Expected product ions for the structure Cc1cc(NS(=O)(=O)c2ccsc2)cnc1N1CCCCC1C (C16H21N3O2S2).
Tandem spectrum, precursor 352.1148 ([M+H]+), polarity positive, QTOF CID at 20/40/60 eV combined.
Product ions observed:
n M/Z I
1 105.045 7
2 122.072 24
3 123.079 7
4 135.082 9
5 148.088 11
6 205.158 25
7 282.037 6
8 352.116 100
